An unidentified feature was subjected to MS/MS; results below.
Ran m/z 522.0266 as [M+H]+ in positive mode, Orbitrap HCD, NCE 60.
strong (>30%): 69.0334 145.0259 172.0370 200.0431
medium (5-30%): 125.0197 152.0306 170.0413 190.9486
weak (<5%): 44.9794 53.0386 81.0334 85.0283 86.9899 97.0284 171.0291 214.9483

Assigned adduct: [M+H]+. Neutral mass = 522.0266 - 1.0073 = 521.0193 Da.
Formula: C20H16Cl2F3N3O4S, +0.5 ppm, RDBE 12 (one of 291 candidates at 5 ppm).
Fragment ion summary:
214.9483 C9H5Cl2S+, loss of C11H12F3N3O4
200.0431 C8H5F3N3+, loss of C12H12Cl2O4S
190.9486 C7H5Cl2S+, loss of C13H12F3N3O4
69.0334 C4H5O+, loss of C16H12Cl2F3N3O3S
53.0386 C4H5+, loss of C16H12Cl2F3N3O4S
Classification: Triazoles
Our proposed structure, OCC1OC(Sc2ccc(Cl)c(Cl)c2)C(O)C(n2cc(-c3cc(F)c(F)c(F)c3)nn2)C1O, matches the formula C20H16Cl2F3N3O4S.
